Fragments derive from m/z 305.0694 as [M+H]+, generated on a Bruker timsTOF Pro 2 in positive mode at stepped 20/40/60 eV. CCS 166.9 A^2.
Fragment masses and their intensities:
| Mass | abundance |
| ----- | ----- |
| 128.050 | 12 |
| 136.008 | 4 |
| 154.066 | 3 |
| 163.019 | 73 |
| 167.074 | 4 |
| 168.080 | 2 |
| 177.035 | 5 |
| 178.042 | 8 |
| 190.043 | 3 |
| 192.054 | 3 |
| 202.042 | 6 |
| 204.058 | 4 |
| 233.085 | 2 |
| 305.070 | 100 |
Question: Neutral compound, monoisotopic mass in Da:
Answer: 304.0615
Question: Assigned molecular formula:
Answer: C15H13ClN2O3
Question: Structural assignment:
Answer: C(C(=O)O)N(C(=O)c1ccnc2cc(Cl)ccc12)C1CC1
